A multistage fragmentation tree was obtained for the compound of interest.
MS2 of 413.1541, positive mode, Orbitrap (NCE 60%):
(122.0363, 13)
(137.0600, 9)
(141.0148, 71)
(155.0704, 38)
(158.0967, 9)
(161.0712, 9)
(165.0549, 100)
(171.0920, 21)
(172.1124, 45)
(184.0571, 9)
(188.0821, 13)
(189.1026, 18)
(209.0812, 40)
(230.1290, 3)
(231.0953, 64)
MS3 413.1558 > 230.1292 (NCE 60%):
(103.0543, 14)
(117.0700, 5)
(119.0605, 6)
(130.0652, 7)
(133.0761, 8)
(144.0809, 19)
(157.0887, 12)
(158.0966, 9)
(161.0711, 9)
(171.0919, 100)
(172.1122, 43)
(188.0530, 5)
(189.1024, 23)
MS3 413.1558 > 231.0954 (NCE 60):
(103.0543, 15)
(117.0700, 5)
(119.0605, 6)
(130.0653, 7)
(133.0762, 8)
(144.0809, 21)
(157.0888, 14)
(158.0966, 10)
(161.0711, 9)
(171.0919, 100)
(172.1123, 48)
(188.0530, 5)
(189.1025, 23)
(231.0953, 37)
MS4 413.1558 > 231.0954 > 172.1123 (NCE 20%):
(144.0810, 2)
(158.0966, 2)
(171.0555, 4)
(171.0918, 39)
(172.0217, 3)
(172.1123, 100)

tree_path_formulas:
C22H25N2O4S+ -(C9H10O4)-> C13H15N2S+ -(CHNS)-> C12H14N+
Identify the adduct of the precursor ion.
[M+H]+
Molecular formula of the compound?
C22H24N2O4S
Structure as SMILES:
COc1cc(OC)cc(C(=O)OCCSc2nc(C)c3cc(C)c(C)cc3n2)c1
